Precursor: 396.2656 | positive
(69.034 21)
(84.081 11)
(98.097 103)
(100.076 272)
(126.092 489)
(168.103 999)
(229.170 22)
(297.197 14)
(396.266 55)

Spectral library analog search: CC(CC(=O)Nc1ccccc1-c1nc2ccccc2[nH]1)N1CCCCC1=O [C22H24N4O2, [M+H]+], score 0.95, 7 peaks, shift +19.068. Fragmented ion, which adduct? [M+H]+. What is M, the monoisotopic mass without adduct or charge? 395.2573. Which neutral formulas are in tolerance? C24H33N3O2 (+2.6 ppm), C21H37N3O2S (-5.9 ppm), C19H33F4N3O (+5.9 ppm), C19H31F2N7 (-6.5 ppm); 35 CHNOPSFCl formulas within 10 ppm. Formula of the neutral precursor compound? C24H33N3O2. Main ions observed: 168.103 C9H14NO2+; 126.092 C7H12NO+; 100.076 C5H10NO+; 98.097 C6H12N+. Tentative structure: CCc1cccc2c(C3CCN(C(=O)CC(C)N4CCCCC4=O)CC3)c[nH]c12. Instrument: Bruker timsTOF Pro 2. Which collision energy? stepped 20/40/60 eV. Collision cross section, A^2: 208.8.
